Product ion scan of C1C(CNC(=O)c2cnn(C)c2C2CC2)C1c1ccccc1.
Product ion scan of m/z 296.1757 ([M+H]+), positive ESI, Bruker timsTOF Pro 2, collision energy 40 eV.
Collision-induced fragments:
80.051, 43 / 91.055, 79 / 93.046, 3 / 120.068, 28 / 121.076, 100 / 131.086, 16 / 149.070, 28 / 221.103, 3
Collision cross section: 176.1
